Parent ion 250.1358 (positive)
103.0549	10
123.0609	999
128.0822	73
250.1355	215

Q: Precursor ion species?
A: [M+H]+
Q: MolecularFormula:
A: C13H16FN3O
Q: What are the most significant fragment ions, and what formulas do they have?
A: 128.0822 C5H10N3O+, 123.0609 C8H8F+
Q: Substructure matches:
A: benzene ring; aryl fluoride
Q: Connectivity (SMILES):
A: Cc1ccc(CNc2nnc(C(C)C)o2)cc1F
Q: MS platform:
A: Bruker timsTOF Pro 2
Q: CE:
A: 20 eV
Q: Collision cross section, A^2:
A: 158.3
